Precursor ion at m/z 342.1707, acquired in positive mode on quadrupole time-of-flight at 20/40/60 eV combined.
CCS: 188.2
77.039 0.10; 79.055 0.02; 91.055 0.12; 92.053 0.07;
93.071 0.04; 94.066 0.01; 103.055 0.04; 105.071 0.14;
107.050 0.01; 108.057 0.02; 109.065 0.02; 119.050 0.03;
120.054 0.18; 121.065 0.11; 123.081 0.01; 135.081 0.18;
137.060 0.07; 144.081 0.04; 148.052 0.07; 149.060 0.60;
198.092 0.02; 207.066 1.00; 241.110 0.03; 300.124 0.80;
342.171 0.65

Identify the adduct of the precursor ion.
[M+H]+
Write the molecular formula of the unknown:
C20H23NO4
Deduced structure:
Cc1cc(C(=O)Nc2ccccc2C(C)C)cc(C)c1OCC(=O)O
Identity:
2-(2,6-dimethyl-4-{[2-(propan-2-yl)phenyl]carbamoyl}phenoxy)acetic acid
